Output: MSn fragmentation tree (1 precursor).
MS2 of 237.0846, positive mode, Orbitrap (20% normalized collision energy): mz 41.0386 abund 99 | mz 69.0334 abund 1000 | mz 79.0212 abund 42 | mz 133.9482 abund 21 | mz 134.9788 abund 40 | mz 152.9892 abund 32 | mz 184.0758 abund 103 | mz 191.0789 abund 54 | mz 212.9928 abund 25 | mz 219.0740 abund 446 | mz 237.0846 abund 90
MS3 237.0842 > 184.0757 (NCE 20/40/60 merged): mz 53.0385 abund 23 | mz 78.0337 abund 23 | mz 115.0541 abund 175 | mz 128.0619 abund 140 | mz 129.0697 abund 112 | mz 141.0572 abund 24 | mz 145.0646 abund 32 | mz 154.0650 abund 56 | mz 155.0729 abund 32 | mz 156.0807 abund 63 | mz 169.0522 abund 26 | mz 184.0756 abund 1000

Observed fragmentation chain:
C9H12F3N2O2+ -(F2HN)-> C9H11FNO2+
adduct	[M+H]+
formula	C9H11F3N2O2
smiles	Cc1cc(C(F)(F)F)nn1CC(C)C(=O)O
